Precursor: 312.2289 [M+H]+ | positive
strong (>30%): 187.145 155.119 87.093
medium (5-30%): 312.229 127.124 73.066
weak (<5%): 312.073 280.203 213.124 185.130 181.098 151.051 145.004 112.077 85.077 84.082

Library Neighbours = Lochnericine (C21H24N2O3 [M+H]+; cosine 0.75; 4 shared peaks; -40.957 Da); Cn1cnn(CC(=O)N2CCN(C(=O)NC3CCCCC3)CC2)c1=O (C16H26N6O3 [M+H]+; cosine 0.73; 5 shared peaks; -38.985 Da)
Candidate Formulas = C16H29N3O3 (+2.4 ppm), C14H31F2N3S (+3.0 ppm), C14H26FN7 (-5.6 ppm), C10H30N7O2P (+5.7 ppm), C11H27F2N7O (-9.3 ppm); 11 CHNOPSFCl formulas within 10 ppm
Formula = C16H29N3O3
Precursor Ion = C16H30N3O3+
Fragments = 187.145 C9H19N2O2+; 155.119 C8H15N2O+; 87.093 C4H11N2+
Smiles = COC(C)(C)C(=O)N1CCN(C(=O)NC2CCCCC2)CC1
Name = N-cyclohexyl-4-(2-methoxy-2-methylpropanoyl)piperazine-1-carboxamide
Instrument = Bruker timsTOF Pro 2
Collision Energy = stepped 20/40/60 eV
Ccs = 174.4
